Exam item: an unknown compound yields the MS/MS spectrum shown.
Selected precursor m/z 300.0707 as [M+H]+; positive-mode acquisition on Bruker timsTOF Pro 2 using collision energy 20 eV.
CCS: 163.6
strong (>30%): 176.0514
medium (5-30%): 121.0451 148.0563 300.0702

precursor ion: C13H15FNO4S+
formula: C13H14FNO4S
groups: methoxy, benzene ring, aryl fluoride
name: 2-(4-fluorophenyl)-4-[(2-methoxyethanesulfonyl)methyl]-1,3-oxazole
smiles: COCCS(=O)(=O)Cc1coc(-c2ccc(F)cc2)n1
